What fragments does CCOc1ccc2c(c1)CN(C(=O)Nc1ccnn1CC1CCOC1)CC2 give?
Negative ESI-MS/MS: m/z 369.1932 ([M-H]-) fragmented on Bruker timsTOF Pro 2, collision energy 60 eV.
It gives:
strong (>30%): 82.040 [C3H4N3-] 144.046 [C9H6NO-] 146.061 [C9H8NO-]
medium (5-30%): 81.033 107.012 108.020 [C4H2N3O-] 119.049 [C8H7O-] 132.045 [C8H6NO-]
CCS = 197.8
